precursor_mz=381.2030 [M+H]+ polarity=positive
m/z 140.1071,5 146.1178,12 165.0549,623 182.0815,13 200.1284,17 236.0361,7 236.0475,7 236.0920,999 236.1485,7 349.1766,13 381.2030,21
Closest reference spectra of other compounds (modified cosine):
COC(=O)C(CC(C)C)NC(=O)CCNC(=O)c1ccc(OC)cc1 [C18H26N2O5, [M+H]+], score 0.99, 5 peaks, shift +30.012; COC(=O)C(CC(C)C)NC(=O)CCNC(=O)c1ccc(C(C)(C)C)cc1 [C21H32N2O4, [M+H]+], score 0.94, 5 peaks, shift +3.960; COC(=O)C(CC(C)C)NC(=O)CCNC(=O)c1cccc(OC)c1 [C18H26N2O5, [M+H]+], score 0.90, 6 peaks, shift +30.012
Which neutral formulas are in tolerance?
C20H32N2OS2 (+0.3 ppm), C20H24N6O2 (-0.9 ppm), C19H28N2O6 (+2.6 ppm), C25H29FS (-4.4 ppm); 36 CHNOPSFCl formulas within 5 ppm
Which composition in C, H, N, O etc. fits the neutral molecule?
C19H28N2O6
Precursor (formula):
C19H29N2O6+
Give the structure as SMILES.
COC(=O)C(CC(C)C)NC(=O)CCNC(=O)c1ccc(OC)c(OC)c1
Instrument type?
Orbitrap ID-X
Energy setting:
NCE 20%
